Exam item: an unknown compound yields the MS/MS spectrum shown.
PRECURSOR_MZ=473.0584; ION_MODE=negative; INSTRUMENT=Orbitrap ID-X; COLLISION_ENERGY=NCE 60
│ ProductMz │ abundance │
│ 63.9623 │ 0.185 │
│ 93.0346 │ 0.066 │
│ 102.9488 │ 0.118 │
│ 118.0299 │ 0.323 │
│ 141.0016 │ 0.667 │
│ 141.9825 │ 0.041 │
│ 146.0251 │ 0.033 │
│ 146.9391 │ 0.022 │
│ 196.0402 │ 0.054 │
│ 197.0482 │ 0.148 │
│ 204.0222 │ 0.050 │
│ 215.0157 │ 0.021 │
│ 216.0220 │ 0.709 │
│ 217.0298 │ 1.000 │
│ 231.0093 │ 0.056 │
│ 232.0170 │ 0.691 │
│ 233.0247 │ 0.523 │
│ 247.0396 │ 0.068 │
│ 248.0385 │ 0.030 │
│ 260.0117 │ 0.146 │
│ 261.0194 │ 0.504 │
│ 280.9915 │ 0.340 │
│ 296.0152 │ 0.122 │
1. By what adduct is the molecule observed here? [M-H]-
2. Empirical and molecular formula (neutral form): C22H19ClN2O6S
3. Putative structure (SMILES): COc1ccc(Cl)cc1N(CC(=O)Nc1ccc2c(c1)OCO2)S(=O)(=O)c1ccccc1
